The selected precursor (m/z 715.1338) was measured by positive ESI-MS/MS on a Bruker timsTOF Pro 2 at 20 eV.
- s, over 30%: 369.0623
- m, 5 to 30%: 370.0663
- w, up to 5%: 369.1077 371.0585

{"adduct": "[2M+Na]+", "neutral_mass": "346.0720", "formula": "C17H15ClN2O4"}
